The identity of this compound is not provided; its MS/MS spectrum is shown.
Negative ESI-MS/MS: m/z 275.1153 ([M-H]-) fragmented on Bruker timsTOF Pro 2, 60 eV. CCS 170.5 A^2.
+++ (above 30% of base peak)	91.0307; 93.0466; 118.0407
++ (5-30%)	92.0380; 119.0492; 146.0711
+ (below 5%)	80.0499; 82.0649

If [M-H]- is correct, the neutral compound is 275.1153 + 1.0073 = 276.1226 Da.
formula_candidates=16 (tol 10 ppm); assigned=C13H16N4O3; error=+1.2 ppm; rdbe=8
Breaking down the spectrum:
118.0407 C6H4N3-, loss of C7H11NO3
82.0649 C5H8N-, loss of C8H7N3O3
In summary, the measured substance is CCCCC(NC(=O)c1cnc2cccnn12)C(=O)O, of composition C13H16N4O3.
